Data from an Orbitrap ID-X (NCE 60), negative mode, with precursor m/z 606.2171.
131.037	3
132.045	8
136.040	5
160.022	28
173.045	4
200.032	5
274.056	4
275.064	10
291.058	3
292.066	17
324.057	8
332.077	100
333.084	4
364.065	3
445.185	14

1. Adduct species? [M-H]-
2. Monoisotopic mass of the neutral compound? 607.2229
3. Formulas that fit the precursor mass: C27H35F6N5S2 (+0.9 ppm), C24H43ClFNO11S (+2.4 ppm), C32H32F3N5O2S (+2.5 ppm), C26H40ClFN3O8P (+3.0 ppm); 316 CHNOPSFCl formulas within 5 ppm
4. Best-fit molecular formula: C32H32F3N5O2S
5. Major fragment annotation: 132.045 C8H6NO-
6. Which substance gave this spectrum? ALW-II-41-27
7. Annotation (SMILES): CCN1CCN(Cc2ccc(NC(=O)c3ccc(C)c(NC(=O)c4cncc(-c5cccs5)c4)c3)cc2C(F)(F)F)CC1
